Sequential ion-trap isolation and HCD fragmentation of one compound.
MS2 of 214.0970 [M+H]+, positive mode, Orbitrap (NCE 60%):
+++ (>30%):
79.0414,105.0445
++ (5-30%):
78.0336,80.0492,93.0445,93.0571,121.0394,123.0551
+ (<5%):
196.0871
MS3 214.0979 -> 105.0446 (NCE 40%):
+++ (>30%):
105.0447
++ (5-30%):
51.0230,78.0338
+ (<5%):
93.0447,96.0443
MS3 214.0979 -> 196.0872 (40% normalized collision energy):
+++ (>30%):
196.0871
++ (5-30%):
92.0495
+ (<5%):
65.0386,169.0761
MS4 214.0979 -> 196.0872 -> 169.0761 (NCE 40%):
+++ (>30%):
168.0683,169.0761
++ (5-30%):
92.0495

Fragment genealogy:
C12H12N3O+ -(C6H7NO)-> C6H5N2+
C12H12N3O+ -(H2O)-> C12H10N3+ -(CHN)-> C11H9N2+
- Elemental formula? C12H11N3O
- SMILES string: O=C(NNc1ccccc1)c1ccncc1
